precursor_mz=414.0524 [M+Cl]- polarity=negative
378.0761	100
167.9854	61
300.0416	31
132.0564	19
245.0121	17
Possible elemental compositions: C19H22ClNOS2 (-0.4 ppm), C14H19FNO8P (-0.6 ppm), C19H14ClN5O2 (-1.6 ppm), C16H14FN3O7 (+3.7 ppm), C12H20ClF2NO8 (-4.1 ppm); 71 CHNOPSFCl formulas within 5 ppm
From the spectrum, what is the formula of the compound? C19H14ClN5O2
Which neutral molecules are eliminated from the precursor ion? ClH (hydrogen chloride) to 378.0761
What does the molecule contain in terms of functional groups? amide; benzene ring; pyridine; pyrazole; aryl chloride
Canonical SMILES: Cc1[nH]nc2ncc(C(=O)Nc3ccc(Oc4ccncc4)c(Cl)c3)cc12
Chemical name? N-[3-chloro-4-(pyridin-4-yloxy)phenyl]-3-methyl-2H-pyrazolo[3,4-b]pyridine-5-carboxamide
Instrument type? Orbitrap ID-X, MSn scans merged into one pseudo-MS2
Energy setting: merged NCE 15/20/40/60
